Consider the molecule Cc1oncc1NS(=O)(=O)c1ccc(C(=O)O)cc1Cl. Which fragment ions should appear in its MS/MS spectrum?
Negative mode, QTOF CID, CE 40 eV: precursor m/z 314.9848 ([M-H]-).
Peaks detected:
{"m_z": [75.0245, 111.0003, 119.0136, 126.9950, 135.9947, 154.9901, 170.9842, 174.9623, 218.0153], "y": [375, 209, 999, 56, 34, 95, 75, 71, 83], "ion": ["C6H3-", "C6H4Cl-", "C7H3O2-", "C6H4ClO-", "", "C7H4ClO2-", "", "C6H4ClO2S-", ""]}
CCS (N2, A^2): 229.6
